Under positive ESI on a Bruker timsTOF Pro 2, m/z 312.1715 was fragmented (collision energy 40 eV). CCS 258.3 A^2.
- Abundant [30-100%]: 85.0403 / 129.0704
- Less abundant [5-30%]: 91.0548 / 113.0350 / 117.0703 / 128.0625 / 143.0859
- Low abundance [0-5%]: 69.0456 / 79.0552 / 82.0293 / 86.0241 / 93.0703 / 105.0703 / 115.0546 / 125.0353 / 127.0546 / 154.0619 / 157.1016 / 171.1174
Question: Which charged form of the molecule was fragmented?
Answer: [M+H]+
Question: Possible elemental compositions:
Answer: C18H21N3O2 (+2.7 ppm), C10H25N5O4S (+4.8 ppm), C13H21F4N3O (+6.9 ppm); 25 CHNOPSFCl formulas within 10 ppm
Question: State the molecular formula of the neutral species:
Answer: C18H21N3O2
Question: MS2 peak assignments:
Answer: 143.0859 C11H11+, 129.0704 C10H9+, 128.0625 C10H8+, 117.0703 C9H9+, 115.0546 C9H7+, 113.0350 C4H5N2O2+, 91.0548 C7H7+, 85.0403 C3H5N2O+
Question: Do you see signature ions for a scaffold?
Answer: 91.0548 = benzyl/tropylium
Question: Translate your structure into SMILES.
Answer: C1CCC2(C1)CN(C(=O)Nc1conc1C)C2c1ccccc1
